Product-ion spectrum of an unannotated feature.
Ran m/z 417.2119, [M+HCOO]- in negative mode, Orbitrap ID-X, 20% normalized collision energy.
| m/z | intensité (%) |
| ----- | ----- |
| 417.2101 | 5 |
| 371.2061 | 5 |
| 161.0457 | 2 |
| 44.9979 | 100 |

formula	C19H32O7
rdbe	4
smiles	CC(=O)C=CC1C(C)CC(OC2OC(CO)C(O)C(O)C2O)CC1(C)C
reported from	Alangium premnifolium
